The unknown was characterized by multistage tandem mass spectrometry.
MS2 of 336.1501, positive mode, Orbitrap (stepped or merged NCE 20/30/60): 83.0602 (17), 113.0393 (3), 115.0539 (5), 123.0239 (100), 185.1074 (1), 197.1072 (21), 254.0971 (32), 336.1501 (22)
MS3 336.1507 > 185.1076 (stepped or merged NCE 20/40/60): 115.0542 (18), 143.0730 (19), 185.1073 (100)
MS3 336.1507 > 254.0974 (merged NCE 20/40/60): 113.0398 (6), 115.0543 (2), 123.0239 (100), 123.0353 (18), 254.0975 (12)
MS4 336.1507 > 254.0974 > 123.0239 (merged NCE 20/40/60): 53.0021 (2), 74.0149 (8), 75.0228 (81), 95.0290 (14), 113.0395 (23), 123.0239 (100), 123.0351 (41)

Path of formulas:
C20H19FN3O+ -(C8H6FNO)-> C12H13N2+
C20H19FN3O+ -(C4H6N2)-> C16H13FNO+ -(C9H9N)-> C7H4FO+
ADDUCT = [M+H]+
FORMULA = C20H18FN3O
SMILES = Cn1cc(C2CN(C(=O)c3ccccc3F)Cc3ccccc32)cn1
